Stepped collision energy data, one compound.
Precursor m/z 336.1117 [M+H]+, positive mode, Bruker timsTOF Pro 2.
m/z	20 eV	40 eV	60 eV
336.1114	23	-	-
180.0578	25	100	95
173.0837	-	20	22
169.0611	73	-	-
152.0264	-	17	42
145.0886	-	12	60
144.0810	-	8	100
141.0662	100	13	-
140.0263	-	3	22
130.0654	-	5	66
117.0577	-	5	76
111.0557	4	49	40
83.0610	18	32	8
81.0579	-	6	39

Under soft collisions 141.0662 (C6H9N2O2+) leads; under hard collisions 144.0810 (C10H10N+) leads.
Question: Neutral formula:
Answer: C16H18ClN3O3
Question: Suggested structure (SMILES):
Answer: CCc1noc(COCC(=O)N2CCCc3cccc(Cl)c32)n1
